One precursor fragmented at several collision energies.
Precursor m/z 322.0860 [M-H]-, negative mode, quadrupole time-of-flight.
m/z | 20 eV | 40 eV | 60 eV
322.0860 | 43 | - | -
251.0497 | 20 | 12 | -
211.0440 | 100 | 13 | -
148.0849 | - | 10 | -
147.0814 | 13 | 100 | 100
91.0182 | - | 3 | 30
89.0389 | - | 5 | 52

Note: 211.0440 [C10H11O3S-] is the top peak at low CE, replaced by 147.0814 [C10H11O-] once the energy is high.
{"fragments": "251.0497 C11H11N2O3S-, 211.0440 C10H11O3S-, 147.0814 C10H11O-, 91.0182 C6H3O-, 89.0389 C7H5-", "formula": "C14H17N3O4S", "smiles": "CCc1nc(NS(=O)(=O)c2cccc3c2OC(C)(C)C3)no1"}
